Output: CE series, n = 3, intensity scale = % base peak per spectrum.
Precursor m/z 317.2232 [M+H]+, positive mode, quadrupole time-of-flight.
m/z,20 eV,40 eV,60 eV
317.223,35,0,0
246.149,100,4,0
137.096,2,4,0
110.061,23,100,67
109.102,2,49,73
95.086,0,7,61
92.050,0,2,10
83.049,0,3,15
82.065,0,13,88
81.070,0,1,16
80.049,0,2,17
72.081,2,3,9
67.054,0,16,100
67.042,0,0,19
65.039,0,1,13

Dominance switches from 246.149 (C15H20NO2+) to 67.054 (C5H7+) across the collision energy range.
1. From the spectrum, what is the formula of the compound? C19H28N2O2
2. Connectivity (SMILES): O=C(CC1CC2CCC1C2)NCC(c1ccco1)N1CCCC1
3. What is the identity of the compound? 2-{bicyclo[2.2.1]heptan-2-yl}-N-[2-(furan-2-yl)-2-(pyrrolidin-1-yl)ethyl]acetamide
